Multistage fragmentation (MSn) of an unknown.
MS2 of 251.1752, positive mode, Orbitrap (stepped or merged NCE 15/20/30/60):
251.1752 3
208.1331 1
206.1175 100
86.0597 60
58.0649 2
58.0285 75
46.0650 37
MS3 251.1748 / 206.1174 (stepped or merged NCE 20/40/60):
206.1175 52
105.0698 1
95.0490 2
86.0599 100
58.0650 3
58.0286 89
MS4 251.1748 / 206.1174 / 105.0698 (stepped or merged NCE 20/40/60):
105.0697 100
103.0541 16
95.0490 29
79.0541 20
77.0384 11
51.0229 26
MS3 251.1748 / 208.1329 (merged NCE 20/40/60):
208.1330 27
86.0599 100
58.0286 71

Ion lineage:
C14H23N2O2+, minus C2H7N gives C12H16NO2+, minus C4H7NO2 gives C8H9+
C14H23N2O2+, minus C2H5N gives C12H18NO2+
{"adduct": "[M+H]+", "formula": "C14H22N2O2", "smiles": "c1(OC(=O)N(C)CC)cccc(C(C)N(C)C)c1", "name": "rivastigmine"}
